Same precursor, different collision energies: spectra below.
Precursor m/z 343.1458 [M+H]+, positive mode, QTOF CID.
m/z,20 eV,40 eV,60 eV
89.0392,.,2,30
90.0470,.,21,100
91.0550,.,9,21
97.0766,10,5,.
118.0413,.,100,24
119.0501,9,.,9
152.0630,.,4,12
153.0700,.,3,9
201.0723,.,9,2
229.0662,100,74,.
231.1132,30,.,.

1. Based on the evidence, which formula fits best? C19H19FN2O3
2. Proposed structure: O=C1CCN(C(=O)c2cccc(COc3cccc(F)c3)c2)CCN1
3. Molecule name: 1-{3-[(3-fluorophenoxy)methyl]benzoyl}-1,4-diazepan-5-one
